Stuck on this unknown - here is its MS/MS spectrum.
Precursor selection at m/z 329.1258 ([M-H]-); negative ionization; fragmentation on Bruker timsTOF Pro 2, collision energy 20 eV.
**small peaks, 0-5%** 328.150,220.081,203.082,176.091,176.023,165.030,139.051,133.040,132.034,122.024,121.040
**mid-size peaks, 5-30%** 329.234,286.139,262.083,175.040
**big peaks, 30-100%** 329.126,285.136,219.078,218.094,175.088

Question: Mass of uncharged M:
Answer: 330.1328
Question: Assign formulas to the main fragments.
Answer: 285.136 C15H17N4O2-; 219.078 C11H11N2O3-; 175.088 C10H11N2O-; 165.030 C7H5N2O3-
Question: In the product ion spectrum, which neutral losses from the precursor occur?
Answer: CO2 (carbon dioxide) to 285.136
Question: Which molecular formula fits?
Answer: C16H18N4O4
Question: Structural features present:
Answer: carboxylic acid, amide, pyridine
Question: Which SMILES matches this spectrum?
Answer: CC(C)C(NC(=O)c1ccnc(C(=O)O)c1)c1nc(C2CC2)no1
